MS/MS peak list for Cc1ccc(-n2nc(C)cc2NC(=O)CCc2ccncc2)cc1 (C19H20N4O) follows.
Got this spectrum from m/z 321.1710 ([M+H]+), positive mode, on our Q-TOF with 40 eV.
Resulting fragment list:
# ABUNDANT (>30%)
188.1189 [C11H14N3+] 147.0925 106.0657 [C7H8N+]
# LESS ABUNDANT (5-30%)
171.0924 [C11H11N2+] 148.0908 132.0691 [C8H8N2+] 120.0813
# LOW ABUNDANCE (<5%)
321.1719 [C19H21N4O+] 156.0690 [C10H8N2+] 146.0845 144.0810 134.0603 [C8H8NO+] 130.0653
